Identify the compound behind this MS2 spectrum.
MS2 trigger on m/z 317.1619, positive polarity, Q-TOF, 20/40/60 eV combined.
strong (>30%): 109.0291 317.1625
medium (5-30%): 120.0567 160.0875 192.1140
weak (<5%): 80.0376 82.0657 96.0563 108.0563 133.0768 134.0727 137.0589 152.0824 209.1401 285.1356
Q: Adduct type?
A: [M+H]+
Q: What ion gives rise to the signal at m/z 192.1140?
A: C10H14N3O+
Q: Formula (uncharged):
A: C16H20N4O3
Q: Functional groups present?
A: amide; methoxy; aniline nitrogen; pyrrolidine; furan; pyrimidine
Q: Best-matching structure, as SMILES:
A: COC1CC(CNC(=O)c2ccoc2C)N(c2ccncn2)C1
